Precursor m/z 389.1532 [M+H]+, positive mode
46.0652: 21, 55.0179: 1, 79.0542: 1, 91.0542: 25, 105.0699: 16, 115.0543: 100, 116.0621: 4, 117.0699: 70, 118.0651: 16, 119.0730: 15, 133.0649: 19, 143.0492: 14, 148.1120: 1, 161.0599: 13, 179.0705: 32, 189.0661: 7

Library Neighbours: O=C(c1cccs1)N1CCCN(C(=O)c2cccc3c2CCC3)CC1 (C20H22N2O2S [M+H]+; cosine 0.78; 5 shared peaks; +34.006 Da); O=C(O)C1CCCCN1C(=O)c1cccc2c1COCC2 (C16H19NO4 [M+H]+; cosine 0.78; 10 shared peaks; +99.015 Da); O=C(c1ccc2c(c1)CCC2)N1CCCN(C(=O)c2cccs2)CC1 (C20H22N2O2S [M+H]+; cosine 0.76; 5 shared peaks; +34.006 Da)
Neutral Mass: 388.1457
Formula: C20H24N2O4S
Fragments: 117.0699 C9H9+; 115.0543 C9H7+; 91.0542 C7H7+
Diagnostic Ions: 91.0542 = benzyl/tropylium
Smiles: CN(C)C(CNS(=O)(=O)c1cc(C(=O)O)cc2c1CCC2)c1ccccc1
Instrument: Orbitrap ID-X
Collision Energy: NCE 60%
